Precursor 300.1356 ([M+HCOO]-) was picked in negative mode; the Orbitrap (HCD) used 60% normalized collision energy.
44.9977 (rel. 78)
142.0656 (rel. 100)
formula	C15H17N3O
smiles	O=C(Nc1cccc2ccccc12)NC1CCNC1
